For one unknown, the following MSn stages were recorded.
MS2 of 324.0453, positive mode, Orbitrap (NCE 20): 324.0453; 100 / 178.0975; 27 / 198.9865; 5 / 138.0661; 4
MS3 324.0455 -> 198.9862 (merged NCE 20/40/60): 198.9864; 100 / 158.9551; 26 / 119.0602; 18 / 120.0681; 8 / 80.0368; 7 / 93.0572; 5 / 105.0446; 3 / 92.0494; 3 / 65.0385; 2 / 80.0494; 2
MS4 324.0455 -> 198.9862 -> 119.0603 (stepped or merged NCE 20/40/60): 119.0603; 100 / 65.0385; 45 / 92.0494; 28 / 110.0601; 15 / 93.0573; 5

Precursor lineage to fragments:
C12H15BrN5O+ -(C5H7N3O)-> C7H8BrN2+ -(BrH)-> C7H7N2+
{"adduct": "[M+H]+", "formula": "C12H14BrN5O", "name": "4-{3-[(4-bromo-1H-pyrazol-1-yl)methyl]azetidin-1-yl}-6-methoxypyrimidine", "smiles": "n1cc(Br)cn1CC1CN(c2cc(OC)ncn2)C1"}
